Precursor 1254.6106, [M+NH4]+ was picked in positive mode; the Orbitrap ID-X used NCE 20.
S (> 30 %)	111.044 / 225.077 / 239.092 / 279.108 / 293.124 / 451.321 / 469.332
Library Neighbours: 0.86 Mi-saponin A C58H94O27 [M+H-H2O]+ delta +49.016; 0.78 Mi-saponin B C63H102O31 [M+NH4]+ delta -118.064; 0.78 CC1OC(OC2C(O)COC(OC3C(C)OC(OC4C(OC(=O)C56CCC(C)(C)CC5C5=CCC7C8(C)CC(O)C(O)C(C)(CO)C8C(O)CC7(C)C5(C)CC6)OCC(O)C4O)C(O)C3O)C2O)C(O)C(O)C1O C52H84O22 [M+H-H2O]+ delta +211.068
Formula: C58H92O28
Fragments: 293.124 C12H21O8+, 279.108 C11H19O8+, 111.044 C6H7O2+
Class: Terpene glycosides
Np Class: Terpenoids > Triterpenoids
Groups: carboxylic acid; ester; alcohol; glycoside
Smiles: CC1OC(OC2C(O)COC(OC3C(C)OC(OC4C(OC(=O)C56CCC(C)(C)CC5C5=CCC7C8(C)CC(O)C(OC9OC(C(=O)O)C(O)C(O)C9O)C(C)(CO)C8C(O)CC7(C)C5(C)CC6)OCC(O)C4O)C(O)C3O)C2O)C(O)C(O)C1O
Name: Butyroside C
Main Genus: Mimusops
